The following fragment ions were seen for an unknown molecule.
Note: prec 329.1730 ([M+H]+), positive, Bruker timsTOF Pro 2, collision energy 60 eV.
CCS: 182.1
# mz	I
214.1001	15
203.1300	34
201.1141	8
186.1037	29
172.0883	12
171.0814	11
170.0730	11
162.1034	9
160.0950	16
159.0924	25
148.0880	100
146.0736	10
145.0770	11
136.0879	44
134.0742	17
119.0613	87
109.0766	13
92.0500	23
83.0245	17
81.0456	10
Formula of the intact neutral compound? C16H20N6O2. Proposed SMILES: CC(=O)NC1(c2nc(C)no2)CCN(c2ccnc(C3CC3)n2)C1.
